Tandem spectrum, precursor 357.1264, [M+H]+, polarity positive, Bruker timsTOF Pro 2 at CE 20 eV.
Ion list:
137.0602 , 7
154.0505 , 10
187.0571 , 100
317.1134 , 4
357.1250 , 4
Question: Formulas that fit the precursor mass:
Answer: C16H18F2N2O5 (+2.1 ppm), C13H25ClN2O5S (+5.2 ppm), C12H14F2N8O3 (+9.6 ppm); 99 CHNOPSFCl formulas within 10 ppm
Question: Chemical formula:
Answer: C16H18F2N2O5
Question: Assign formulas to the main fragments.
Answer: 317.1134 C16H17N2O5+; 187.0571 C9H9F2O2+; 137.0602 C8H9O2+
Question: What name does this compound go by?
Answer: N-{[4-(difluoromethoxy)-3-methoxyphenyl]methyl}-3-(2,5-dioxopyrrolidin-1-yl)propanamide
Question: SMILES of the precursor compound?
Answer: COc1cc(CNC(=O)CCN2C(=O)CCC2=O)ccc1OC(F)F
